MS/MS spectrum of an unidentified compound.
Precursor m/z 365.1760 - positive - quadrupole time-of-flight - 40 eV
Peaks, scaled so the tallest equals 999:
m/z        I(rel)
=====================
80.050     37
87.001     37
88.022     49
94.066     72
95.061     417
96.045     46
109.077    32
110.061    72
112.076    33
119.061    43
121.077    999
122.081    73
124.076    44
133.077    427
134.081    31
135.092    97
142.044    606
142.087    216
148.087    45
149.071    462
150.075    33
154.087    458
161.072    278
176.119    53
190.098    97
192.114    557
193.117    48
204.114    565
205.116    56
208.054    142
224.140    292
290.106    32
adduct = [M+H]+
formula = C16H24N6O2S
smiles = CCc1nsc(NCC2CC(=O)N(CCOC)C2c2cnn(C)c2)n1
